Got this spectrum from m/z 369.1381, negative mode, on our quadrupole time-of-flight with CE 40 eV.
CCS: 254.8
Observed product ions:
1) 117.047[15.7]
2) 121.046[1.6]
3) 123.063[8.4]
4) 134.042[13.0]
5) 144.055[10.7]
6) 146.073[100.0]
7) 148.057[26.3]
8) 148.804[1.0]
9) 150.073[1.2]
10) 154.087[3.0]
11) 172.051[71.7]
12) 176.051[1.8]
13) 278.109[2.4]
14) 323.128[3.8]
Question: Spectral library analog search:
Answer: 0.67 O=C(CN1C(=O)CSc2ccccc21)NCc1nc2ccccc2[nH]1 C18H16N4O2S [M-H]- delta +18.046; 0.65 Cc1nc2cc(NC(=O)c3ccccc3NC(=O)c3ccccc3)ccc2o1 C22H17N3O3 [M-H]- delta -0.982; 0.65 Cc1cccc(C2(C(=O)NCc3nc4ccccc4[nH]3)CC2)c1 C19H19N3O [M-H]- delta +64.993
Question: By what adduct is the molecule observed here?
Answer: [M+HCOO]-
Question: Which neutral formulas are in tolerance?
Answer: C18H17FN4O (+3.9 ppm), C15H21FN4OS (-6.5 ppm), C13H26ClN2O3P (+9.1 ppm); 43 CHNOPSFCl formulas within 10 ppm
Question: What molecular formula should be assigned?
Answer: C18H17FN4O
Question: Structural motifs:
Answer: urea; benzene ring; pyridine; imidazole; aryl fluoride
Question: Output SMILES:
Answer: O=C(NCc1ccn2ccnc2c1)N1CCc2cc(F)ccc2C1
